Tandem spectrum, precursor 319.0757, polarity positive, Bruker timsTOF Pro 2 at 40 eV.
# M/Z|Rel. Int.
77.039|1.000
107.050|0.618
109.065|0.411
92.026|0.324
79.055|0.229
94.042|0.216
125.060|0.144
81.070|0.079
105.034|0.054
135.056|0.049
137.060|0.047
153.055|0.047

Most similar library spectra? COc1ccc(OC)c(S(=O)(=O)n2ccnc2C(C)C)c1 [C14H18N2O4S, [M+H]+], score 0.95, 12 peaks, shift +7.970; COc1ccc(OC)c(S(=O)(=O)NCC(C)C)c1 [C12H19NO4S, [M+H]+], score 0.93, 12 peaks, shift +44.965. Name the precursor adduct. [M+H]+. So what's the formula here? C15H14N2O4S. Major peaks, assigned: 109.065 C7H9O+; 107.050 C7H7O+; 77.039 C6H5+. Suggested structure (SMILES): COc1ccc(OC)c(S(=O)(=O)n2cnc3ccccc32)c1.
